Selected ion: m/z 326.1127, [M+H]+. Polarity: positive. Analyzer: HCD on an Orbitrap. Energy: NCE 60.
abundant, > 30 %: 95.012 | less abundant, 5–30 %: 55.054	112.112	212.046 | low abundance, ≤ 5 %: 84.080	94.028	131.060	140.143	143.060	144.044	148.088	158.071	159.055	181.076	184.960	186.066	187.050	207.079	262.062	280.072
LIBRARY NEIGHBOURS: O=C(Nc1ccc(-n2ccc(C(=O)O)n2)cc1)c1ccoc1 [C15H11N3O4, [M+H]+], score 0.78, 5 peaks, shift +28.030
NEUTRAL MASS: 325.1063
FORMULA: C17H15N3O4
FRAGMENTS: 212.046 C11H6N3O2+; 187.050 C10H7N2O2+; 186.066 C10H8N3O+; 95.012 C5H3O2+
GROUPS: ester, amide, benzene ring, furan, pyrazole
SMILES: c1ccccc1-n1ncc(C(=O)OCC)c1NC(=O)c1ccco1
NAME: ethyl 5-(2-furoylamino)-1-phenyl-1H-pyrazole-4-carboxylate
